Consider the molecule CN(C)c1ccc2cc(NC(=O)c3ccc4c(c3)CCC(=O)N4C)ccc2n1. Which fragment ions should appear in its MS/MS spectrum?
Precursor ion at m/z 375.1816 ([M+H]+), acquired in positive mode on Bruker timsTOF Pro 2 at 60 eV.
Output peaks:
91.0548 ... 21 <C7H7+>; 115.0549 ... 32 <C9H7+>; 117.0578 ... 91 <C8H7N+>;
118.0653 ... 46 <C8H8N+>; 132.0811 ... 130 <C9H10N+>; 142.0651 ... 57 <C10H8N+>;
145.0761 ... 40 <C9H9N2+>; 146.0601 ... 57 <C9H8NO+>; 160.0761 ... 159 <C10H10NO+>;
160.0990 ... 23 <C10H12N2+>; 171.0552 ... 32 <C10H7N2O+>; 172.0872 ... 126 <C10H10N3+>;
174.0791 ... 20 <C10H10N2O+>; 187.1105 ... 34; 188.0710 ... 1000 <C11H10NO2+>;
214.0980 ... 29 <C12H12N3O+>
Ion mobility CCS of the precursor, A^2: 205.3
